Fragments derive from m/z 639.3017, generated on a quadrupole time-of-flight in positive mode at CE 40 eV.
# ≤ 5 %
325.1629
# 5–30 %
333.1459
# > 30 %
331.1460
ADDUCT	[2M+Na]+
FORMULA	C16H24N2O2S
